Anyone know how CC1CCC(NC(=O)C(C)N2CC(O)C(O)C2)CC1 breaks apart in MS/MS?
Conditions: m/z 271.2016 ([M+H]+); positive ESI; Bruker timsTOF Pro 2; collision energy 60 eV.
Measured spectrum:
MZ = 94.0658 | int = 15 | ann = C6H8N+
MZ = 112.0763 | int = 11 | ann = C6H10NO+
MZ = 130.0869 | int = 100 | ann = C6H12NO2+
